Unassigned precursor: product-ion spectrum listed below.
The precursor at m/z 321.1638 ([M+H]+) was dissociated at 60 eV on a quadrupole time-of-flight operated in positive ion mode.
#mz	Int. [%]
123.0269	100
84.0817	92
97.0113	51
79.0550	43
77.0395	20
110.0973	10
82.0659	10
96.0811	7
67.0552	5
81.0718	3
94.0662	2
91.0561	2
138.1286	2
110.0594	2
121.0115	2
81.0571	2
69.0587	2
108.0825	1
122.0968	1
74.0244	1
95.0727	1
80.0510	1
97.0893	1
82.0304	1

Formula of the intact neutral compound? C17H24N2O2S. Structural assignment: c1cc(C2CC2NC(=O)N2CCC(OC3CCC3)CC2)cs1. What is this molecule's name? rac-4-cyclobutoxy-N-[(1R,2S)-2-(thiophen-3-yl)cyclopropyl]piperidine-1-carboxamide.
